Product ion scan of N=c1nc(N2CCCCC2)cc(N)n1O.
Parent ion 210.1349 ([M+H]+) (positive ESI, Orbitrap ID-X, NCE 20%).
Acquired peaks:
84.081 5 C5H10N+
110.059 4
125.070 4 C4H7N5+
137.082 12 C6H9N4+
150.078 3 C6H8N5+
151.085 3 C6H9N5+
164.093 12 C7H10N5+
192.125 10 C9H14N5+
193.132 89 C9H15N5+
210.135 100 C9H16N5O+
